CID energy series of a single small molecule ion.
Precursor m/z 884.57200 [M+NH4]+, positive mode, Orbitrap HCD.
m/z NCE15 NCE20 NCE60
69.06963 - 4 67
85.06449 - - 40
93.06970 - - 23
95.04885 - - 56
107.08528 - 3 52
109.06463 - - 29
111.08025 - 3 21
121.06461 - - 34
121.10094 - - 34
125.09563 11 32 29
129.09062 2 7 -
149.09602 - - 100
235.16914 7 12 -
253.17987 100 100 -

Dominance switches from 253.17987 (C15H25O3+) to 149.09602 (C10H13O+) across the collision energy range.
So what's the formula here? C47H78O14. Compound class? Fatty Acyls / Fatty acids and conjugates. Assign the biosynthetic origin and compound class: Polyketides / Polyethers / Polyether ionophores. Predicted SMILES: COC1CCC(OC2CC(C3(C)CCC4(CC(O)C(C)C(C(C)C=C(C)C(=O)C(C)CC(C)C(=O)O)O4)O3)OC3(OC(C4OC(O)(CO)C(C)CC4C)CC3C)C2C)OC1C. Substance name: Dianemycin.
